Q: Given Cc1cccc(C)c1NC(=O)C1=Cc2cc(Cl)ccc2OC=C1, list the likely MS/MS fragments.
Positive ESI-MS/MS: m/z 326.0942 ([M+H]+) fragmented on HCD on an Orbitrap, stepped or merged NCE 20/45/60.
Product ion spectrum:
strong (>30%): 326.0940 205.0051 177.0101
medium (5-30%): 149.0151 122.0962
weak (<5%): 204.1132 190.0975 142.0411 107.0726 105.0696 58.0650
